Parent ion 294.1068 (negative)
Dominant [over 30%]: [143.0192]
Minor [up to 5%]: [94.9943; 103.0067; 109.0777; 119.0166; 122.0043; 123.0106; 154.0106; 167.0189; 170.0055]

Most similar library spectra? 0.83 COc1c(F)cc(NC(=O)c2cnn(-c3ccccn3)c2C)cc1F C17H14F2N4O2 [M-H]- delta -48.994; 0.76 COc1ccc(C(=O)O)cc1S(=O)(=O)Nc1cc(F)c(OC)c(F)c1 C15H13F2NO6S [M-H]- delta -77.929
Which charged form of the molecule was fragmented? [M-H]-
Neutral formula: C14H15F2N3O2
Formula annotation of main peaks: 170.0055 C7H2F2NO2-; 167.0189 C8H3F2NO-; 143.0192 C6H3F2NO-
Propose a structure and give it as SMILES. COc1c(F)cc(NC(=O)c2cc(C(C)C)[nH]n2)cc1F
Which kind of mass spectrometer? Bruker timsTOF Pro 2
CE: 60 eV
